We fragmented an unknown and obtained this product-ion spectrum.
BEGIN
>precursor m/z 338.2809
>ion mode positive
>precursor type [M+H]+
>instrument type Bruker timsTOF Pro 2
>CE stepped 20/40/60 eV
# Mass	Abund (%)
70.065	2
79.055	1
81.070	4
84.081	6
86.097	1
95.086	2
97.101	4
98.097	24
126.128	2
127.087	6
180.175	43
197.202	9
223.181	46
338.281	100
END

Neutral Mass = 337.2729
Precursor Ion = C19H36N3O2+
Formula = C19H35N3O2
Rdbe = 4
Smiles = O=C(NC1CCN(CC2CCCCC2)CC1)NC1(CO)CCCC1
